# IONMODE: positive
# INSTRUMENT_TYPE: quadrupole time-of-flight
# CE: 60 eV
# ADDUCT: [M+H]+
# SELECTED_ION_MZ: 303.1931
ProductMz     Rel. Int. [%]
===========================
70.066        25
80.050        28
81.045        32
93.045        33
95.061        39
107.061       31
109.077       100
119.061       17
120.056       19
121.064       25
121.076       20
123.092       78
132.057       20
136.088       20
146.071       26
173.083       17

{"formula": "C15H22N6O", "groups": "alcohol; tertiary amine; piperazine; pyrazole", "smiles": "n1cc(N2CCN(CCO)CC2)nc(-n2nc(C)cc2C)c1", "name": "2-{4-[6-(3,5-dimethyl-1H-pyrazol-1-yl)pyrazin-2-yl]piperazin-1-yl}ethan-1-ol"}
